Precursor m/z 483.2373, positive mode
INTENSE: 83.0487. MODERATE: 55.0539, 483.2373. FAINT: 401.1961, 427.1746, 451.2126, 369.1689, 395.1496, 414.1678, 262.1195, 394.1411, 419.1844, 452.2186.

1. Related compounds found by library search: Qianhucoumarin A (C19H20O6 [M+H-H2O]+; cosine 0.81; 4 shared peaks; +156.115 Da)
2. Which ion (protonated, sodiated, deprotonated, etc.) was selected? [M+H-H2O]+
3. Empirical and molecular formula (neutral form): C28H36O8
4. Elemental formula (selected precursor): C28H35O7+
5. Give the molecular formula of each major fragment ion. 401.1961 C23H29O6+, 83.0487 C5H7O+, 55.0539 C4H7+
6. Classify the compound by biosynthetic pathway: Shikimates and Phenylpropanoids > Lignans > Dibenzocyclooctadienes lignans
7. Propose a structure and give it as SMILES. CC=C(C)C(=O)Oc1c(OC)c(OC)cc2c1-c1c(cc(OC)c(OC)c1OC)CC(C)(O)C(C)C2
8. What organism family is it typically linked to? Schisandraceae
9. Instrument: Orbitrap ID-X
10. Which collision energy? NCE 20
